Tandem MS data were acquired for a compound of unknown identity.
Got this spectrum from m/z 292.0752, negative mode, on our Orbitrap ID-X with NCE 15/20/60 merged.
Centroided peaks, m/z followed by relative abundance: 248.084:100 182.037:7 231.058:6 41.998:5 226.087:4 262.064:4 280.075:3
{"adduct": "[M-H]-", "neutral_mass": "293.0819", "formula": "C15H16ClNO3", "rdbe": "8", "smiles": "O=C(CC1C=CCC1)NC(C(=O)O)c1ccc(Cl)cc1"}
